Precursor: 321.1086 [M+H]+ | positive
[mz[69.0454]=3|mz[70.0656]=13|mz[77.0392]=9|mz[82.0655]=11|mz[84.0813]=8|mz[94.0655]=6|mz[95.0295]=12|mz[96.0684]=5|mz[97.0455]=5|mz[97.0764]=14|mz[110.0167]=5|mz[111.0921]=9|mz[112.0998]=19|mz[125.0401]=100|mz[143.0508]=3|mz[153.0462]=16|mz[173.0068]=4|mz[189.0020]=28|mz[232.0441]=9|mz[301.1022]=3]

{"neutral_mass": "320.1006", "formula": "C13H18F2N2O3S", "rdbe": "5", "smiles": "Fc1ccc(S(=O)(=O)N2CCNCC(C)(F)C2)cc1OC", "instrument": "Bruker timsTOF Pro 2", "collision_energy": "40 eV", "ccs": "170.4"}
